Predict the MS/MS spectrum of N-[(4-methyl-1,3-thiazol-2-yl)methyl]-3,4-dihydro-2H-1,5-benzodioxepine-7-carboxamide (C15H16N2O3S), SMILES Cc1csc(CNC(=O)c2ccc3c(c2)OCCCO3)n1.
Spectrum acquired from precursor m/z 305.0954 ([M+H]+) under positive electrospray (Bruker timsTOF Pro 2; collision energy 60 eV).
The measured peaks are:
65.039; 0.18 / 77.039; 0.36 / 79.017; 0.06 / 81.033; 0.12 / 91.055; 0.21 / 93.070; 0.30 / 103.054; 0.08 / 107.013; 0.57 / 109.029; 0.26 / 121.029; 1.00 / 121.065; 0.04 / 136.015; 0.14 / 137.023; 0.56 / 149.023; 0.69 / 149.060; 0.08 / 177.055; 0.38
CCS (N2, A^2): 173.1
